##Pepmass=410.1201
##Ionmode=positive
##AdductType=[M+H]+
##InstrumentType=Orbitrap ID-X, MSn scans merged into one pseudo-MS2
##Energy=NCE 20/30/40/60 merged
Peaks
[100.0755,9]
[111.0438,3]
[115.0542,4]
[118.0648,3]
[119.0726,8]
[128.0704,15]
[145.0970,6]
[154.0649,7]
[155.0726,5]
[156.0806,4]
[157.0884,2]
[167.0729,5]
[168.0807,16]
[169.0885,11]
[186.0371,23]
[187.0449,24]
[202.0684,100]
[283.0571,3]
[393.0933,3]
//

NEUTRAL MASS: 409.1130
FORMULA: C18H23N3O4S2
SMILES: CC(NC(=O)CCCCC(N)=O)c1ccccc1NS(=O)(=O)c1cccs1
